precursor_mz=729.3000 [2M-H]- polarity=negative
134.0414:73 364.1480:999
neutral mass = 365.1540
formula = C21H20FN3O2
fragments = 134.0414 C8H5FN-
rdbe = 13
smiles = CC(NC(=O)c1cc2cc(F)ccc2[nH]1)c1cccc(N2CCCC2=O)c1
instrument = Bruker timsTOF Pro 2
collision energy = stepped 20/40/60 eV
ccs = 253.1
